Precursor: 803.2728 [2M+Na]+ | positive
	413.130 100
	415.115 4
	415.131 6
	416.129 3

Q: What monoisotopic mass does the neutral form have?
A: 390.1413
Q: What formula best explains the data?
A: C20H23FN2O3S
Q: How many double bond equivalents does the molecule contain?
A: 10
Q: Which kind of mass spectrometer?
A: Bruker timsTOF Pro 2
Q: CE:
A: 40 eV
Q: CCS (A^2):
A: 260.8
